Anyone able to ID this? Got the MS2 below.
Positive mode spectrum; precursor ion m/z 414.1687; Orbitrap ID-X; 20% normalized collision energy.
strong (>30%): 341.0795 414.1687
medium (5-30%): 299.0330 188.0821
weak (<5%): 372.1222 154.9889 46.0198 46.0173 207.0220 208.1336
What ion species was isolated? [M+H]+. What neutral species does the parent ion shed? C3H6 (propene) to 372.1222. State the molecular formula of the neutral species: C21H24ClN5O2. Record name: N-{3-chloro-4-[(2-methylpropyl)carbamoyl]phenyl}-1-(propan-2-yl)-1H-pyrazolo[3,4-b]pyridine-5-carboxamide. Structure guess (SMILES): c12cnn(C(C)C)c1ncc(C(=O)Nc1ccc(C(=O)NCC(C)C)c(Cl)c1)c2.
